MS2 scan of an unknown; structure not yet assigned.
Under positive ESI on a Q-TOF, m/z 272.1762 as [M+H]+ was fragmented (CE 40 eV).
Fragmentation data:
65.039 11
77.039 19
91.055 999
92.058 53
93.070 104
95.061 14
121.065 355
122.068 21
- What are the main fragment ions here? 121.065 C8H9O+; 93.070 C7H9+; 91.055 C7H7+
- Which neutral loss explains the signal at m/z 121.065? C8H13N3
- Diagnostic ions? 91.055 = benzyl/tropylium
- Formula: C16H21N3O
- SMILES: COc1ccccc1CN1CCC(c2ccn[nH]2)CC1
